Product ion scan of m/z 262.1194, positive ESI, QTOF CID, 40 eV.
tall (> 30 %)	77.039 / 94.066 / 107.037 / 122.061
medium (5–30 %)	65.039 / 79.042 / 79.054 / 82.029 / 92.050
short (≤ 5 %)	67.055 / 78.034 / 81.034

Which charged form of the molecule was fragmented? [M+H]+. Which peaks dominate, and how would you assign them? 122.061 C7H8NO+, 107.037 C6H5NO+, 94.066 C6H8N+, 79.042 C5H5N+, 77.039 C6H5+. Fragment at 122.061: C7H8NO+. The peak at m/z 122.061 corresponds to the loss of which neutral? C6H8N2O2. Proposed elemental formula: C13H15N3O3. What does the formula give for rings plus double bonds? 8. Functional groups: amide, methoxy, pyridine. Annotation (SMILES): COc1cccc(CN(C)C(=O)c2cc(C)no2)n1.
